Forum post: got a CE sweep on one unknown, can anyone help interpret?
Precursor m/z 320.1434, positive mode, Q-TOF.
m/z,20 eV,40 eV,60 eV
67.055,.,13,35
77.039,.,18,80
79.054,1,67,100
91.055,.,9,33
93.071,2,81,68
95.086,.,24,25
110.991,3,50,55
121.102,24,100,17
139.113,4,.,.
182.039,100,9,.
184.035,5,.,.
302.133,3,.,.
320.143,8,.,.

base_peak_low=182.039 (C7H8N3OS+); base_peak_high=79.054 (C6H7+)
What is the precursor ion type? [M+H]+
Give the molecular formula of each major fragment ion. 182.039 C7H8N3OS+, 121.102 C9H13+, 95.086 C7H11+, 93.071 C7H9+, 91.055 C7H7+, 79.054 C6H7+, 77.039 C6H5+, 67.055 C5H7+
Candidate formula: C16H21N3O2S
Annotation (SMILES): O=C(CCC1CCCCC1)NCc1noc(-c2cccs2)n1
